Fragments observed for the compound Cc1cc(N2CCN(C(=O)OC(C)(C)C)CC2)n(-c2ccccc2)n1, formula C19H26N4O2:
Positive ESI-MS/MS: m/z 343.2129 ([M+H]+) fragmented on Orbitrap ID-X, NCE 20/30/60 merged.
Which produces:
strong (>30%): 243.160 [C14H19N4+] 287.150 [C15H19N4O2+]
medium (5-30%): 68.049 [C4H6N+] 70.065 [C4H8N+] 91.054 130.065 133.076 [C8H9N2+] 159.091 [C10H11N2+] 343.211 [C19H27N4O2+]
weak (<5%): 56.049 [C3H6N+] 83.060 [C4H7N2+] 111.091 [C6H11N2+] 118.065 119.085 132.081 157.076 [C10H9N2+] 180.099 200.118 [C12H14N3+] 202.134 [C12H16N3+]
